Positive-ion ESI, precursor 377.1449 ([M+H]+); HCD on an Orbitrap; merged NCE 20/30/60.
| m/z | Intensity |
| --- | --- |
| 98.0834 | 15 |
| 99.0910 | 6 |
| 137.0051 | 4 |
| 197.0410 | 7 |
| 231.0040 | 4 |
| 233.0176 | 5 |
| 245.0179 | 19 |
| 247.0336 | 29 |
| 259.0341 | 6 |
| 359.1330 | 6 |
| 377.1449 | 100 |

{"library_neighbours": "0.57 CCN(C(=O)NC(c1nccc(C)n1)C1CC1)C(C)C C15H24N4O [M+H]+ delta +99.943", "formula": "C20H25ClN2OS", "fragments": "359.1330 C20H24ClN2S+, 259.0341 C15H12ClS+, 247.0336 C14H12ClS+, 245.0179 C14H10ClS+, 231.0040 C13H8ClS+, 137.0051 C7H5OS+, 99.0910 C5H11N2+, 98.0834 C5H10N2+", "neutral_losses": "H2O (water) to 359.1330", "smiles": "CC(O)c1cc(Cl)ccc1Sc1ccccc1CN1CCN(C)CC1"}
